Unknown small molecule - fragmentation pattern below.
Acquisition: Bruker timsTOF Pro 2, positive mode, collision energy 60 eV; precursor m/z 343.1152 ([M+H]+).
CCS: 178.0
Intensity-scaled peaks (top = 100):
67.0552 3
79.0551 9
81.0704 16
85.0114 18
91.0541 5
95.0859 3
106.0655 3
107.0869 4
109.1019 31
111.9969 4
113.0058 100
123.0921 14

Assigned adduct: [M+H]+. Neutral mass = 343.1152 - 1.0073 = 342.1079 Da.
There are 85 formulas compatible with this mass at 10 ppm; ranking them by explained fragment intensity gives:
C15H20ClFN4S -0.6 ppm, 100%
C13H16F2N6OS +1.4 ppm, 100%
C10H17F3N6O2S -1.9 ppm, 100%
C15H22N2O3S2 +2.2 ppm, 100%
C11H21F2N4O2PS -3.4 ppm, 100%
Coverage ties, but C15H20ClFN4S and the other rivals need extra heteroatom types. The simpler C15H22N2O3S2 is right (+2.2 ppm; RDBE 6).
Proposed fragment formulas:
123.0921 C7H11N2+, loss of C8H12O3S2
109.1019 C8H13+, loss of C7H10N2O3S2
107.0869 C8H11+, loss of C7H12N2O3S2
106.0655 C7H8N+, loss of C8H15NO3S2
95.0859 C7H11+, loss of C8H12N2O3S2
91.0541 C7H7+, loss of C8H16N2O3S2
85.0114 C4H5S+, loss of C11H18N2O3S
81.0704 C6H9+, loss of C9H14N2O3S2
79.0551 C6H7+, loss of C9H16N2O3S2
Which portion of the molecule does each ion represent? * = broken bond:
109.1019 *CC1CCCC12CC2
107.0869 *CC1CCCC12CC2
95.0859 *C1CCCC12CC2
85.0114 *c1ccc(*)s1
Compound: CS(=O)(=O)c1ccc(CNC(=O)NCC2CCCC23CC3)s1; Formula: C15H22N2O3S2
